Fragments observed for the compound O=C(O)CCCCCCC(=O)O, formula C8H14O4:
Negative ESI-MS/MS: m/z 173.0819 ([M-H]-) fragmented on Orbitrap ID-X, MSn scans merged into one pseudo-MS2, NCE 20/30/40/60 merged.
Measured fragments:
strong (>30%): 83.0500 [C5H7O-] 111.0813 [C7H11O-] 173.0817 [C8H13O4-]
medium (5-30%): 57.0343 [C3H5O-] 81.0344 [C5H5O-] 109.0657 [C7H9O-] 129.0918 [C7H13O2-]
weak (<5%): 41.0031 [C2HO-] 67.0551 [C5H7-]
